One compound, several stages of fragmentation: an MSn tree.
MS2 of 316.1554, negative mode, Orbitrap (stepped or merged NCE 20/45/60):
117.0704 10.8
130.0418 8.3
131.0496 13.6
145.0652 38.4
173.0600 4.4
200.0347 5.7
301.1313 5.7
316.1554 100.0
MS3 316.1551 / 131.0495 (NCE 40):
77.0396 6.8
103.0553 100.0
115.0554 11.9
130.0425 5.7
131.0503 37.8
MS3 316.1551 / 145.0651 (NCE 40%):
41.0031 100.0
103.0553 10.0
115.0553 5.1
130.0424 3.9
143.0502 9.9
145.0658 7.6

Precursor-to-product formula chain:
C18H22NO4-, minus C9H15NO3 gives C9H7O-
C18H22NO4-, minus C8H13NO3 gives C10H9O-
Which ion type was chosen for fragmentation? [M-H]-. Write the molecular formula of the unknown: C18H23NO4. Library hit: 4-acetyl-3-hydroxy-1-(3-isopropoxypropyl)-5-phenyl-1,5-dihydro-2H-pyrrol-2-one. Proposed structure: CC(=O)C1=C(O)C(=O)N(CCCOC(C)C)C1c1ccccc1.
